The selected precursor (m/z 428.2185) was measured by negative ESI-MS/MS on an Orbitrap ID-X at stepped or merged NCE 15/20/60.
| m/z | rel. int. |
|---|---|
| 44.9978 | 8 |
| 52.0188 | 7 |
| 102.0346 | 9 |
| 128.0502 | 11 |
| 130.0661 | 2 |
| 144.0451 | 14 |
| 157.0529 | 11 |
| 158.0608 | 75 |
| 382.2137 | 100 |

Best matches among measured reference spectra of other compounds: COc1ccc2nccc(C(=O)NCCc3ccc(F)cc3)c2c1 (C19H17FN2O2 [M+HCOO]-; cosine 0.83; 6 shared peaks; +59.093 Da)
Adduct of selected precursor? [M+HCOO]-
Which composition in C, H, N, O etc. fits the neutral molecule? C22H29N3O3
Suggested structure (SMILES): O=C(Cn1ccc(=O)c2ccccc21)NCC1(N2CCOCC2)CCCCC1
